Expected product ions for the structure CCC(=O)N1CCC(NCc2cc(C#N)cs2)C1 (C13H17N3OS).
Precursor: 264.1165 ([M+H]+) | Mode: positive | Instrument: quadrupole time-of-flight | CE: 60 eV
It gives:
30-100%: [122.0064]
5-30%: [68.9802,78.0344,81.9878,94.9955,95.9921]
CCS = 156.5
